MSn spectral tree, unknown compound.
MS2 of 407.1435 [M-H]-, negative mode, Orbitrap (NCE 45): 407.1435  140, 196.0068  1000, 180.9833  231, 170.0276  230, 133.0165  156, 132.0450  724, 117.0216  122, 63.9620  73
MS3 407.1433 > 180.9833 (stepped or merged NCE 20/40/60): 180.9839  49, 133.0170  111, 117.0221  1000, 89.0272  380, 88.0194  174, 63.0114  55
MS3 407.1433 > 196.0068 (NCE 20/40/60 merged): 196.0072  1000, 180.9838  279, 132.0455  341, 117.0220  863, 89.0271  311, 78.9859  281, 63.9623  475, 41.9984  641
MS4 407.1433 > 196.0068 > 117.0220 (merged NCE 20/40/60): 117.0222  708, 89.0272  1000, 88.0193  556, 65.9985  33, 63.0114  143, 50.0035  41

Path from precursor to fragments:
C23H23N2O3S- -(C16H20N)-> C7H3NO3S-
C23H23N2O3S- -(C15H17N)-> C8H6NO3S- -(CH3O2S)-> C7H3NO-
Question: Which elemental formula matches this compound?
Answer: C23H24N2O3S
Question: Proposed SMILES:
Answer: CS(=O)(=O)c1cccc(NC(=O)N2CCC(c3cccc4ccccc34)CC2)c1
